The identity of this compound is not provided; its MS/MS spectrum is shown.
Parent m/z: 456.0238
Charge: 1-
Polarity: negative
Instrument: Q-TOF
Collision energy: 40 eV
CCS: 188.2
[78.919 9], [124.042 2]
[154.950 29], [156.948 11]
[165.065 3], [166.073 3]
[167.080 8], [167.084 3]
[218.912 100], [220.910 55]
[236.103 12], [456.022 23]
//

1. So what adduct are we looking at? [M-H]-
2. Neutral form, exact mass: 457.0307
3. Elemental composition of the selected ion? C17H19BrN3O5S-
4. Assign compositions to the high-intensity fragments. 236.103 C11H14N3O3-, 218.912 C6H4BrO2S-, 154.950 C6H4Br-
5. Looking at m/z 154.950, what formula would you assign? C6H4Br-
6. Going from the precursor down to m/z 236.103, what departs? C6H5BrO2S
7. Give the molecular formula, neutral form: C17H20BrN3O5S
8. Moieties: amide; imide; sulfonamide; benzene ring; pyrrolidine; aryl bromide
9. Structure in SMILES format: CN(CC(=O)N1CC2(C)C(=O)NC(=O)C2(C)C1)S(=O)(=O)c1ccc(Br)cc1
